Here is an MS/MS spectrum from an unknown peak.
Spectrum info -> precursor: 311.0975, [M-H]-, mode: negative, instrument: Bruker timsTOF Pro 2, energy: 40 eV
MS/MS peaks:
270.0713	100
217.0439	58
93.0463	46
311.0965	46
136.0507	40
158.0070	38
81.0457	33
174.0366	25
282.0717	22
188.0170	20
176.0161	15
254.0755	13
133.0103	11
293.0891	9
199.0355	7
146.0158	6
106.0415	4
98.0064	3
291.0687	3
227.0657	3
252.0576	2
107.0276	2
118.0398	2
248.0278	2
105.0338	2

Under [M-H]-, neutral M equals 311.0975 + 1.0073 = 312.1048 Da.
47 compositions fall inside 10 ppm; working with C16H16N4OS (+0.9 ppm; RDBE 11).
How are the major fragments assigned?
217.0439 C11H9N2OS-, loss of C5H6N2
158.0070 C9H4NS-, loss of C7H11N3O
136.0507 C6H6N3O-, loss of C10H9NS
93.0463 C5H5N2-, loss of C11H10N2OS
81.0457 C4H5N2-, loss of C12H10N2OS
Which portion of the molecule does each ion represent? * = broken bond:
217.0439 *NC(=O)c1ccc(-c2csc(C)n2)cc1
158.0070 *c1ccc(-c2csc(*)n2)cc1
136.0507 *C(=O)NCCc1ncc[nH]1
93.0463 *CCc1ncc[nH]1
Everything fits Cc1nc(-c2ccc(C(=O)NCCc3ncc[nH]3)cc2)cs1, a C16H16N4OS molecule.
